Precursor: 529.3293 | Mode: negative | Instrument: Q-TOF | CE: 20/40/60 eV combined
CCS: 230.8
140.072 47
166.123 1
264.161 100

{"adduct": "[2M-H]-", "formula": "C15H23NO3", "fragments": "264.161 C15H22NO3-, 140.072 C7H10NO2-", "smiles": "O=C(O)C1CC2CCC1N2C(=O)C1CCCCCC1"}
